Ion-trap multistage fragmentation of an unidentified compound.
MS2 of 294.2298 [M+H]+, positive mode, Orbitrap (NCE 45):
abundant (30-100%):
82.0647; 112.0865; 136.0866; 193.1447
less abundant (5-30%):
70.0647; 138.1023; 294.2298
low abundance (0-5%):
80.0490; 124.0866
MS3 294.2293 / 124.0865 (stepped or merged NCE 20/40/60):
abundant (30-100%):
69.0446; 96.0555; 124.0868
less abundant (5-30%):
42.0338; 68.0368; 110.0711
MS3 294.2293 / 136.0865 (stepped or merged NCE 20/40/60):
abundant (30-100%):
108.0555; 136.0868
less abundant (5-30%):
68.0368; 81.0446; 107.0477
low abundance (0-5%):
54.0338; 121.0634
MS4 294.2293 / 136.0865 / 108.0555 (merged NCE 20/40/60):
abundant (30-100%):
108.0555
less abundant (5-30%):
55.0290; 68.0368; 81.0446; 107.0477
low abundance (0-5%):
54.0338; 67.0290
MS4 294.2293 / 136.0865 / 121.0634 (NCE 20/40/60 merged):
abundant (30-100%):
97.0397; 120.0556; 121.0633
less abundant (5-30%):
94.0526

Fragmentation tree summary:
C15H28N5O+, minus C9H18N2O gives C6H10N3+
C15H28N5O+, minus C8H18N2O gives C7H10N3+, minus C2H4 gives C5H6N3+
C15H28N5O+, minus C8H18N2O gives C7H10N3+, minus CH3 gives C6H7N3+
Formula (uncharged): C15H27N5O
Candidate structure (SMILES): CCN(CC)C(=O)CN1CCN(c2nccn2CC)CC1
